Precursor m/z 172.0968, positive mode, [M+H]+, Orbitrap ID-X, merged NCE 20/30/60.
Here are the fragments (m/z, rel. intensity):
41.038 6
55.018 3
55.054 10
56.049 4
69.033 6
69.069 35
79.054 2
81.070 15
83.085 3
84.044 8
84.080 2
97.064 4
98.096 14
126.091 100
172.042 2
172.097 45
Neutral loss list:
CH2O2 (formic acid (or H2O + CO)) to 126.091
Which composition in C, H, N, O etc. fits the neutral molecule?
C8H13NO3
Report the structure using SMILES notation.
CC(C)C1(C(=O)O)CNC(=O)C1
